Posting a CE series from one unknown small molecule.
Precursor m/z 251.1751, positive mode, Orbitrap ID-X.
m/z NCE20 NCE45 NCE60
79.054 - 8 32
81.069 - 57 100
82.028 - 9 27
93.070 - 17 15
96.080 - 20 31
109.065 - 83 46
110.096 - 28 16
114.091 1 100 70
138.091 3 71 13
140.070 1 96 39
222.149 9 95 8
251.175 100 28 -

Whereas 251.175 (C14H23N2O2+) is the most intense fragment under gentle conditions, 81.069 (C6H9+) prevails under harsh ones.
ADDUCT: [M+H]+
FRAGMENTS: 222.149 C13H20NO2+, 140.070 C7H10NO2+, 138.091 C8H12NO+, 114.091 C6H12NO+, 110.096 C7H12N+, 109.065 C7H9O+, 96.080 C6H10N+, 93.070 C7H9+
FORMULA: C14H22N2O2
SMILES: O=C(C1CC12CCNCC2)N1CC2CCC(C1)O2
